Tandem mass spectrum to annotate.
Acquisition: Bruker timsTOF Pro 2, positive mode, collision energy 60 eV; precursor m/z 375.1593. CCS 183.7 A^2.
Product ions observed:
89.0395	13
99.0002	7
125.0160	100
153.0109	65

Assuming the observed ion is [M+H]+, M is 375.1593 - 1.0073 = 374.1520 Da.
For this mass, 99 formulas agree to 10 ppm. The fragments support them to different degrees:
C12H23ClN10S +1.0 ppm, 100%
C17H22N6O2S -1.3 ppm, 100%
C11H21F3N6O5 -1.4 ppm, 100%
C14H20F2N6O4 +1.6 ppm, 100%
C19H23ClN4O2 +2.9 ppm, 100%
Tie-break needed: C19H23ClN4O2 = C12H23ClN10S on fragment coverage. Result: C19H23ClN4O2 (+2.9 ppm, RDBE 10).
Fragment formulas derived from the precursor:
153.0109 C8H6ClO+, loss of C11H18N4O
125.0160 C7H6Cl+, loss of C12H18N4O2; chlorobenzyl
89.0395 C7H5+, loss of C12H19ClN4O2
Suggested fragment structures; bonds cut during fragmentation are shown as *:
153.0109 *C(=O)c1ccc(C)c(Cl)c1
125.0160 *c1ccc(C)c(Cl)c1
89.0395 *c1ccc(C)c(*)c1
The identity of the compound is CCOc1ccnc(N2CCCN(C(=O)c3ccc(C)c(Cl)c3)CC2)n1, formula C19H23ClN4O2.
Isomers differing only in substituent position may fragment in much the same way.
